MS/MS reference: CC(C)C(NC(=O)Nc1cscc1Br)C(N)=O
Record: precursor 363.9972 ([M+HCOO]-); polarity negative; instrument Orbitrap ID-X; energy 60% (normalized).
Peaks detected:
short, 0-5%: 115.0874
medium, 5-30%: 44.9978 / 175.9171
tall, 30-100%: 41.9981 / 78.9185 / 98.0118 / 141.0667
